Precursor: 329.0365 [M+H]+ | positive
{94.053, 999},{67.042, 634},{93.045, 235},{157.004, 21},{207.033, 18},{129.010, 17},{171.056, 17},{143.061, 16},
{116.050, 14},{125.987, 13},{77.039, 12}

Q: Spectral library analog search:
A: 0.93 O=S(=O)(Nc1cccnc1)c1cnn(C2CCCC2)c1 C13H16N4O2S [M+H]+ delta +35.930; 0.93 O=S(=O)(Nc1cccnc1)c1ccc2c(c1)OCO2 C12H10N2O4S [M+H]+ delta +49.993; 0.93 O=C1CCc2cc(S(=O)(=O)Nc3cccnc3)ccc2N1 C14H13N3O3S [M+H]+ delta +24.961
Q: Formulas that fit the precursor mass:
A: C13H13ClN2O4S (+2.3 ppm), C14H5F5N2O2 (+6.4 ppm), C10H13FO9S (+8.5 ppm); 116 CHNOPSFCl formulas within 10 ppm
Q: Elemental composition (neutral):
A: C13H13ClN2O4S
Q: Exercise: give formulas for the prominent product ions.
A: 94.053 C5H6N2+, 93.045 C5H5N2+
Q: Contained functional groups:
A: methoxy; sulfonamide; benzene ring; pyridine; aryl chloride
Q: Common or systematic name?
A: 4-chloro-2,5-dimethoxy-N-(pyridin-3-yl)benzene-1-sulfonamide
Q: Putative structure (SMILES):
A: COc1cc(S(=O)(=O)Nc2cccnc2)c(OC)cc1Cl
Q: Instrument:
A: Bruker timsTOF Pro 2
Q: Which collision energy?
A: 60 eV
Q: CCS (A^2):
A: 175.7
